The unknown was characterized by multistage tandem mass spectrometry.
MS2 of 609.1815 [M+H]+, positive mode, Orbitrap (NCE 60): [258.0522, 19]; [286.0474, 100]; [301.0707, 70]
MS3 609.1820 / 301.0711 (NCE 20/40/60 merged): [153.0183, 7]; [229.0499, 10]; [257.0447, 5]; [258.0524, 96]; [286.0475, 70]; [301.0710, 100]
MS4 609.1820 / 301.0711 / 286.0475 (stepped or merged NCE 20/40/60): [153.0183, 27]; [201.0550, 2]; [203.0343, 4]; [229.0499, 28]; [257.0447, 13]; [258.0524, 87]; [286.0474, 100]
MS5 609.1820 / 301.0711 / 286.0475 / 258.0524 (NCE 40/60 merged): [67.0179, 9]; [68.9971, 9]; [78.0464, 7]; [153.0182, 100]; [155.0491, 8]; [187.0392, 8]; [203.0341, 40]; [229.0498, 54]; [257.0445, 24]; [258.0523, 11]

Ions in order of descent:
C28H33O15+, minus C12H20O9 gives C16H13O6+, minus CH3 gives C15H10O6+, minus CO gives C14H10O5+
formula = C28H32O15
np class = Shikimates and Phenylpropanoids / Flavonoids
name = 7-O-[alpha-L-rhamnosyl-(1->2)-beta-D-glucosyl]chrysoeriol
smiles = COc1cc(-c2cc(=O)c3c(O)cc(OC4OC(CO)C(O)C(O)C4OC4OC(C)C(O)C(O)C4O)cc3o2)ccc1O
